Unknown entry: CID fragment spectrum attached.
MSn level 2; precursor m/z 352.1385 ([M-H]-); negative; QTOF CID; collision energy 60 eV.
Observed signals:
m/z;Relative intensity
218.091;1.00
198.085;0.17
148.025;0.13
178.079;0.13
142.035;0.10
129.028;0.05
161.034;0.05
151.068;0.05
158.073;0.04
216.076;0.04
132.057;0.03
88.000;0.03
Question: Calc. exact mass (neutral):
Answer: 353.1463
Question: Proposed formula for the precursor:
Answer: C16H17F3N5O-
Question: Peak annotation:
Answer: 218.091 C9H11F3N3-, 198.085 C9H10F2N3-, 178.079 C9H9FN3-, 161.034 C6H4F3N2-, 151.068 C8H8FN2-
Question: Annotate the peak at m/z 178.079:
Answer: C9H9FN3-
Question: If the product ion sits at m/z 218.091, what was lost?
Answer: C7H6N2O
Question: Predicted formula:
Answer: C16H18F3N5O
Question: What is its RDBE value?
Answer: 9
Question: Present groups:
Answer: amide, piperidine, imidazole, pyrazole, trifluoromethyl
Question: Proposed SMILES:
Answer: O=C(c1c[nH]nc1C1CC1)N1CCCC(c2ncc(C(F)(F)F)[nH]2)C1
Question: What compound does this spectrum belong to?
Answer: 1-(3-cyclopropyl-1H-pyrazole-4-carbonyl)-3-[5-(trifluoromethyl)-1H-imidazol-2-yl]piperidine
